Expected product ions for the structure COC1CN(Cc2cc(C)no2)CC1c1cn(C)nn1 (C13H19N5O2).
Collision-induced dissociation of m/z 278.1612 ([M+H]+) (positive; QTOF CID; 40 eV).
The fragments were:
Large (30-100%): 80.050 94.066 96.045 107.061 121.077 126.092 135.093
Medium (5-30%): 68.050 82.066 108.081 111.068 122.084
CCS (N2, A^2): 166.1
